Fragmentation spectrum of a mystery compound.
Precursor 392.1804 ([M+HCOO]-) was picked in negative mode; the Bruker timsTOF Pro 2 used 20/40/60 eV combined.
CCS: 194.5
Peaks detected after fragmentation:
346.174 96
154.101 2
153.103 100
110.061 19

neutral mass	347.1821
precursor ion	C17H25F3N3O4-
fragments	346.174 C16H23F3N3O2-; 153.103 C8H13N2O-; 110.061 C6H8NO-
neutral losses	CH2O2 (formic acid from the adduct) to 346.174
formula	C16H24F3N3O2
rdbe	5
groups	amide, urea, pyrrolidine, trifluoromethyl
name	rac-(3aR,6aR)-N2-(1-cyclopentyl-2,2,2-trifluoroethyl)-octahydrocyclopenta[c]pyrrole-2,3a-dicarboxamide
smiles	NC(=O)C12CCCC1CN(C(=O)NC(C1CCCC1)C(F)(F)F)C2
